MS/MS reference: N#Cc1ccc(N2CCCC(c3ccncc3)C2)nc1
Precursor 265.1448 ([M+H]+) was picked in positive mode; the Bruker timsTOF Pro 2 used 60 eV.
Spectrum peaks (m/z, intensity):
77.0396:20 91.0549:18 93.0578:25 103.0298:64 104.0502:40 105.0453:22 105.0575:24 117.0579:40 118.0647:45 120.0814:100 130.0659:50
Ion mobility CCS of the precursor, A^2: 170.6
